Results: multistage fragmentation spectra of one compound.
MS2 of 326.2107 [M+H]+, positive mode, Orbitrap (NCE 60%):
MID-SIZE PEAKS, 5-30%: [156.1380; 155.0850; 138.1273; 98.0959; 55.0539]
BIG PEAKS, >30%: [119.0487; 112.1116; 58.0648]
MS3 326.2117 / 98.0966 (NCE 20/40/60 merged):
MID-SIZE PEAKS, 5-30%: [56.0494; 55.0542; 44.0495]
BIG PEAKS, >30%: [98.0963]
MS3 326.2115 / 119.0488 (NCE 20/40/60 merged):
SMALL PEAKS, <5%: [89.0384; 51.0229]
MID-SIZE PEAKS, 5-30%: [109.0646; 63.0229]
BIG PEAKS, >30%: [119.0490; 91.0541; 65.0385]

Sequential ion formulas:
C21H28NO2+, minus C15H16O2 gives C6H12N+
C21H28NO2+, minus C13H21NO gives C8H7O+
FORMULA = C21H27NO2
SMILES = OC(COc1ccccc1-c1ccccc1)CN1CCCCCC1
